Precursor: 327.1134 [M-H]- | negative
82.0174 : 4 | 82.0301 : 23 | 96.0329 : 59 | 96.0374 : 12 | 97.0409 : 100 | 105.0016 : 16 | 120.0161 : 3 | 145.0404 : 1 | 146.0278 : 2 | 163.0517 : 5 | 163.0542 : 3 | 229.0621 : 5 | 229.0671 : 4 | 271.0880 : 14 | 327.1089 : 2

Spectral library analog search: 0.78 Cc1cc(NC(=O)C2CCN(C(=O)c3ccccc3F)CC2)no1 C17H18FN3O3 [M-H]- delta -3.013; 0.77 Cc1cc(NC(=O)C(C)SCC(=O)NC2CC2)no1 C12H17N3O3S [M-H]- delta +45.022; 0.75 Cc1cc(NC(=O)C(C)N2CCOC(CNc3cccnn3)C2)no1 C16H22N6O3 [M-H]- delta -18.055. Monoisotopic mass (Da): 328.1205. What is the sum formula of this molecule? C13H20N4O4S. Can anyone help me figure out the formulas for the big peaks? 97.0409 C4H5N2O-, 96.0329 C4H4N2O-, 82.0301 C4H4NO-. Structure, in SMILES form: Cc1cc(NC(=O)CN2CCN(S(=O)(=O)C3CC3)CC2)no1. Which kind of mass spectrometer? Bruker timsTOF Pro 2. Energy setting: 40 eV. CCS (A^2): 173.1.
